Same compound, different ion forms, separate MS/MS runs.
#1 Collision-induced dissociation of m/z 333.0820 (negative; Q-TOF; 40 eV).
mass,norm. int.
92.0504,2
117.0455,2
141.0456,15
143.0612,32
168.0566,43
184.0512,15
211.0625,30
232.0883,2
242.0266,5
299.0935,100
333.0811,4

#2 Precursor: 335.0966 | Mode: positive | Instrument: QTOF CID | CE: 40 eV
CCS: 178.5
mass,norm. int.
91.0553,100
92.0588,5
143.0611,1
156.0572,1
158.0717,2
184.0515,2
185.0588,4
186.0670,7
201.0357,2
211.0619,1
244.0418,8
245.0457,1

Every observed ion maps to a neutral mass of 334.0893 from 333.0820 as [M-H]-, 334.0893 from 335.0966 as [M+H]+.
{"formula": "C18H14N4OS", "fragments": "from the [M+H]+ precursor, 244.0418 C11H8N4OS+; 91.0553 C7H7+", "smiles": "O=c1[nH]c(SCc2ccccc2)nc2c1cnn2-c1ccccc1", "name": "6-(benzylsulfanyl)-1-phenyl-1H,4H,5H-pyrazolo[3,4-d]pyrimidin-4-one"}
